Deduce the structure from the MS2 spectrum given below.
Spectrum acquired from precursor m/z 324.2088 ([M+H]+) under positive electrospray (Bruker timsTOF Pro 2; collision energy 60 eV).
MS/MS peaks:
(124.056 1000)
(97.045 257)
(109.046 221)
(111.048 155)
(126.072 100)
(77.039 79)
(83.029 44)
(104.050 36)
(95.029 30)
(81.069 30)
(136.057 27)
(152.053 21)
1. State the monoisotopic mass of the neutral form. 323.2009
2. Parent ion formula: C17H27FN3O2+
3. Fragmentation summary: 126.072 C7H9FN+; 124.056 C7H7FN+; 111.048 C6H6FN+; 109.046 C7H6F+; 104.050 C7H6N+; 97.045 C6H6F+; 95.029 C6H4F+; 77.039 C6H5+
4. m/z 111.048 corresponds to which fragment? C6H6FN+
5. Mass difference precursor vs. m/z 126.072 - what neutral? C10H18N2O2
6. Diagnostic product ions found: 109.046 = fluorobenzyl; 77.039 = phenyl
7. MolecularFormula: C17H26FN3O2
8. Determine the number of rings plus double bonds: 6
9. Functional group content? amide, tertiary amine, benzene ring, aryl fluoride
10. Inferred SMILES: CN(C)C(CC)(CC)CNC(=O)C(=O)Nc1ccc(F)c(C)c1
